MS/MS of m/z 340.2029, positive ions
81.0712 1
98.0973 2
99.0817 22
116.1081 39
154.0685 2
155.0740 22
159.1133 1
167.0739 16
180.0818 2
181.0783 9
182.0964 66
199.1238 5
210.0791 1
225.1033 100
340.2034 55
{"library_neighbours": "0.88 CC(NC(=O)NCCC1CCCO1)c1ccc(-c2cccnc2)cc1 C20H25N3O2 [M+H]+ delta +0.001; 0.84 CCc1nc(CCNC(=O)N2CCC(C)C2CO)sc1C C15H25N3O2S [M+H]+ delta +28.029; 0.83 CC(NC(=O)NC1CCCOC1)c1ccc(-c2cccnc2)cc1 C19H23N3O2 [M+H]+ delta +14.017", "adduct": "[M+H]+", "formula": "C20H25N3O2", "fragments": "225.1033 C14H13N2O+; 199.1238 C13H15N2+; 182.0964 C13H12N+; 181.0783 C12H9N2+; 167.0739 C12H9N+; 155.0740 C11H9N+; 116.1081 C6H14NO+; 99.0817 C6H11O+", "name": "3-[1-(oxolan-2-yl)ethyl]-1-{1-[4-(pyridin-3-yl)phenyl]ethyl}urea", "smiles": "CC(NC(=O)NC(C)C1CCCO1)c1ccc(-c2cccnc2)cc1", "instrument": "Bruker timsTOF Pro 2", "collision_energy": "20/40/60 eV combined", "ccs": "186.1"}
